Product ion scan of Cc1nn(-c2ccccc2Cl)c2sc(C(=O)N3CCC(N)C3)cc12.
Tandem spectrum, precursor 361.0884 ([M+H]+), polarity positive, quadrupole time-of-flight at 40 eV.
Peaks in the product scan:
faint, 0-5%: 203.0376. moderate, 5-30%: 205.9834 / 211.0333 [C12H7N2S+] / 212.0410 [C12H8N2S+] / 240.0357 / 247.0106 [C12H8ClN2S+]. intense, 30-100%: 162.0114 [C7H4N3S+] / 275.0048 [C13H8ClN2OS+].
Ion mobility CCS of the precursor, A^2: 187.6
